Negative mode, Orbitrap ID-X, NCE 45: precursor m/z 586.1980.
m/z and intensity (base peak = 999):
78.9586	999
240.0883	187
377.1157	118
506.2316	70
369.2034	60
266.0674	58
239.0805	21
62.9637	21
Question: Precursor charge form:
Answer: [M-H]-
Question: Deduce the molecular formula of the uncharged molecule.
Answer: C26H31FN7O6P
Question: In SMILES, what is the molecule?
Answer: CCN(CCCOc1ccc2c(Nc3cc(CC(=O)Nc4cccc(F)c4)[nH]n3)ncnc2c1)CCOP(=O)(O)O
Question: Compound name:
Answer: Barasertib
